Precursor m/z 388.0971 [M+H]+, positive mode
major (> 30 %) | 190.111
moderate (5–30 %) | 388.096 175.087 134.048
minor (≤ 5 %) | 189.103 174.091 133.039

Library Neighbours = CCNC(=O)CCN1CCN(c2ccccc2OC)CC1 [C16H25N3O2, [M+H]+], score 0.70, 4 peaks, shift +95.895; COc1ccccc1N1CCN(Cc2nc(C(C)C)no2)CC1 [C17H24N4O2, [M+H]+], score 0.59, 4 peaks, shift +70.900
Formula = C18H17N3O5S
Precursor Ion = C18H18N3O5S+
Fragments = 190.111 C11H14N2O+; 175.087 C10H11N2O+; 134.048 C7H6N2O+
Smiles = CC(C)(C)c1nc2cc(NS(=O)(=O)c3ccc4[nH]c(=O)oc4c3)ccc2o1
Instrument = Bruker timsTOF Pro 2
Collision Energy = 40 eV
Ccs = 199.0
